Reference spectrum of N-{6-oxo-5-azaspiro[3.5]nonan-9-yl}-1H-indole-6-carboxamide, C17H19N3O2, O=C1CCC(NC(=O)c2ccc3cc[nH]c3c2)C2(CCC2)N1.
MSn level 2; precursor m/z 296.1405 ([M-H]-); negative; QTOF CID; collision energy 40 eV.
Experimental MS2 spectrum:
115.044 118 C8H5N-
116.051 999 C8H6N-
159.057 309 C9H7N2O-
159.066 51
170.049 23 C10H6N2O-
197.073 64 C12H9N2O-
199.052 39
225.103 28 C14H13N2O-
240.078 74 C13H10N3O2-
268.111 242 C15H14N3O2-
296.143 68 C17H18N3O2-
